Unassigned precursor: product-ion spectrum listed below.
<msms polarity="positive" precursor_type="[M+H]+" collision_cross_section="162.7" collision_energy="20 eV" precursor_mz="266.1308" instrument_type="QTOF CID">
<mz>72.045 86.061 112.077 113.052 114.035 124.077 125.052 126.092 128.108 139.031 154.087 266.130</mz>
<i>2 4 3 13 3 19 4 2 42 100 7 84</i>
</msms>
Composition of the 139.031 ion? C6H4FN2O+
What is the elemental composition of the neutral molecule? C13H16FN3O2
Note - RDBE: 7
Groups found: urea, pyridine, morpholine, aryl fluoride
Predicted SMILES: O=C(Nc1ccncc1F)N1CCOCC1C1CC1
